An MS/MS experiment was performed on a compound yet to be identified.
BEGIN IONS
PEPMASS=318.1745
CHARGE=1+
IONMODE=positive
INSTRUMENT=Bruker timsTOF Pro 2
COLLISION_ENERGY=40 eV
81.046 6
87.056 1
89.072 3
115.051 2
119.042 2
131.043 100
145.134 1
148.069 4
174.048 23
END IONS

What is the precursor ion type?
[M+H]+
Monoisotopic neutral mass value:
317.1663
Which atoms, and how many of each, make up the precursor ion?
C13H22F2N5O2+
Major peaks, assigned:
174.048 C6H6F2N3O+; 148.069 C5H8F2N3+; 131.043 C5H5F2N2+
Can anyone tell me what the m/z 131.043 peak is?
C5H5F2N2+
Precursor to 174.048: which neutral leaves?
C7H16N2O
Which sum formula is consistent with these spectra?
C13H21F2N5O2
Unsaturation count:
5
Detected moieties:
amide, urea, imidazole
Propose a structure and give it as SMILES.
CC(NC(=O)NCc1nccn1C(F)F)C(=O)NC(C)(C)C
